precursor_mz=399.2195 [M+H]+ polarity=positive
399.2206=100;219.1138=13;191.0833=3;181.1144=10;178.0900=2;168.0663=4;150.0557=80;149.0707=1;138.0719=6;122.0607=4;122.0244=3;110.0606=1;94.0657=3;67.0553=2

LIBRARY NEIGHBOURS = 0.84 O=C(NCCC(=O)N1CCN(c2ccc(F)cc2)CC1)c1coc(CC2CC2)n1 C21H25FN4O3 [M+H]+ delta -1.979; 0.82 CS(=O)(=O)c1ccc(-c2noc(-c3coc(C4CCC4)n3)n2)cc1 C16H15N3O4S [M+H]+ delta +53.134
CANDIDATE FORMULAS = C14H29ClF2N8O (+0.3 ppm), C22H27FN4O2 (+1.1 ppm), C19H31ClF4N2 (+2.6 ppm), C14H34N6O3S2 (-2.9 ppm), C17H34O10 (-7.5 ppm); 72 CHNOPSFCl formulas within 10 ppm
FORMULA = C22H27FN4O2
GROUPS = amide; tertiary amine; aniline nitrogen; benzene ring; piperazine; aryl fluoride
SMILES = O=C(NC1(CN2CCN(c3ccc(F)cc3)CC2)CC1)c1coc(C2CCC2)n1
INSTRUMENT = Bruker timsTOF Pro 2
COLLISION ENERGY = 20/40/60 eV combined
CCS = 206.7
